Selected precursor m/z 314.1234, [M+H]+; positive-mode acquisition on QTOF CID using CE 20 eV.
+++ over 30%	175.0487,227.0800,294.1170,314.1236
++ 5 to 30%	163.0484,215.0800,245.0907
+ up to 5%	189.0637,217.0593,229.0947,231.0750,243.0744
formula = C13H14F3N5O
smiles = n1cc(C(F)(F)F)ccc1N1CCC(O)(Cn2ccnn2)C1
